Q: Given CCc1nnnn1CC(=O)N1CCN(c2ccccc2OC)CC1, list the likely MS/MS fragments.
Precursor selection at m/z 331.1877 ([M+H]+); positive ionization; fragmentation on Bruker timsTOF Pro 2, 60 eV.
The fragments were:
+++, >30% at m/z 120.045	121.053	132.069	134.061	150.092	175.088.
++, 5-30% at m/z 77.040.
Ion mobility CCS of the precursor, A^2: 176.0
